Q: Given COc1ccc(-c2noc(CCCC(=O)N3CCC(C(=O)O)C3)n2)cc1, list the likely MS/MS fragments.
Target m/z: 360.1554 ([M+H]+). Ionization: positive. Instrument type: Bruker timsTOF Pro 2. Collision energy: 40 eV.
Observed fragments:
98.061=42 116.071=42 142.051=62 184.097=1000 212.092=72
Ion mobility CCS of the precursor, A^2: 187.9
